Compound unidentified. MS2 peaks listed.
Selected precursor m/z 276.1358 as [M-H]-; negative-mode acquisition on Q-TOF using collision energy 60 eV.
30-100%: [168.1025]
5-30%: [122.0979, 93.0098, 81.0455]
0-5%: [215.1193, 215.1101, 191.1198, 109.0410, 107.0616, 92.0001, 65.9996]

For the [M-H]- case the neutral comes to 276.1358 + 1.0073 = 277.1431 Da.
For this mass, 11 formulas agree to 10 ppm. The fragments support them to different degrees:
C14H19N3O3 +1.6 ppm, 100%
C11H20FN3O4 -2.6 ppm, 86%
C12H24NO4P -4.4 ppm, 89%
C13H24ClNO3 -5.0 ppm, 86%
C8H20N7O2P +5.3 ppm, 99%
Coverage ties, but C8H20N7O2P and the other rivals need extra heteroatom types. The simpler C14H19N3O3 is right (+1.6 ppm; RDBE 7).
Major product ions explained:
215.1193 C13H15N2O-, loss of CH3NO2
168.1025 C9H14NO2-, loss of C5H4N2O
122.0979 C8H12N-, loss of C6H6N2O3
93.0098 C4HN2O-, loss of C10H17NO2
92.0001 C4N2O-, loss of C10H18NO2
81.0455 C4H5N2-, loss of C10H13NO3
Annotated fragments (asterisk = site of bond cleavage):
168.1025 *N1C(C(=O)O)CC2CCCCC21
122.0979 *C1CC2CCCCC2N1*
93.0098 *C(=O)c1cn[nH]c1*
92.0001 *C(=O)c1cn[nH]c1*
Compound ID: 1-(5-methyl-1H-pyrazole-4-carbonyl)-octahydro-1H-indole-2-carboxylic acid; molecular formula C14H19N3O3; SMILES Cc1[nH]ncc1C(=O)N1C(C(=O)O)CC2CCCCC21
